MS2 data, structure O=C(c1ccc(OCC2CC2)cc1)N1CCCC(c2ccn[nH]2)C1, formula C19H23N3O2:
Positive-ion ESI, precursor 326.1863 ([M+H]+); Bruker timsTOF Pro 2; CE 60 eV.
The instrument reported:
[121.0288, 100] (C7H5O2+)
[93.0337, 36] (C6H5O+)
[65.0387, 6] (C5H5+)
